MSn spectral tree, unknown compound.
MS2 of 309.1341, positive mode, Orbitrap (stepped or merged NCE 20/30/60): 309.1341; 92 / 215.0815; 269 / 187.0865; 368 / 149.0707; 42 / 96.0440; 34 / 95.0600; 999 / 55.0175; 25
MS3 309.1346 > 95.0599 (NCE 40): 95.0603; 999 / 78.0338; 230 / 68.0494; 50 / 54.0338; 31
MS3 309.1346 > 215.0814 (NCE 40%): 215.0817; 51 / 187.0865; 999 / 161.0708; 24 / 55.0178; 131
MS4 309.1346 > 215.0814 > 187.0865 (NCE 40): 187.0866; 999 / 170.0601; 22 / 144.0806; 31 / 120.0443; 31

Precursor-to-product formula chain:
C17H17N4O2+ -(C12H10N2O2)-> C5H7N2+
C17H17N4O2+ -(C5H6N2)-> C12H11N2O2+ -(CO)-> C11H11N2O+
Question: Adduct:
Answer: [M+H]+
Question: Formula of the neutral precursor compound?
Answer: C17H16N4O2
Question: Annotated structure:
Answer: O=C(CCCc1nc(=O)c2ccccc2[nH]1)Nc1ccncc1
